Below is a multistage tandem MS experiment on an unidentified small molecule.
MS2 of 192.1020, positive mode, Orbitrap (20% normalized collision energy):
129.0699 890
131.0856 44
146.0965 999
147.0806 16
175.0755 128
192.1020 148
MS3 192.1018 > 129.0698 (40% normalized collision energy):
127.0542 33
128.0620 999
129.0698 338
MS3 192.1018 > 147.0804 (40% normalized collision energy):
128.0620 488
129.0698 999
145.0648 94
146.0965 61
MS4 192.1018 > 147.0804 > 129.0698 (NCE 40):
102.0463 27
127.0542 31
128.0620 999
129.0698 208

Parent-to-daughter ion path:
C11H14NO2+ -(CH5NO2)-> C10H9+
C11H14NO2+ -(CH3NO)-> C10H11O+ -(H2O)-> C10H9+
Which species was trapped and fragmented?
[M+H]+
Predicted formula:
C11H13NO2
Enter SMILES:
NC1(C(=O)O)CCc2ccccc2C1
